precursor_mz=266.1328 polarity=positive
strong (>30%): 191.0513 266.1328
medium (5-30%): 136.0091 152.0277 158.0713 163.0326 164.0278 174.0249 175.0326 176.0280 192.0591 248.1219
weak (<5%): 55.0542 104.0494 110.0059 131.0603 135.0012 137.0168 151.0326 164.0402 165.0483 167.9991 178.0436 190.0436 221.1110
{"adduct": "[M+H]+", "neutral_mass": "265.1249", "candidate_formulas": "C10H20FN3O2S (-1.9 ppm), C13H19N3OS (+2.4 ppm), C8H14F3N7 (-2.8 ppm), C10H17F6N (-3.8 ppm), C12H21ClFNO2 (+3.9 ppm); 9 CHNOPSFCl formulas within 5 ppm", "formula": "C13H19N3OS", "precursor_ion": "C13H20N3OS+", "smiles": "CC(C)(C)CC(O)CNc1ncnc2ccsc12", "instrument": "Orbitrap ID-X, MSn scans merged into one pseudo-MS2", "collision_energy": "NCE 20/40/45/60 merged"}
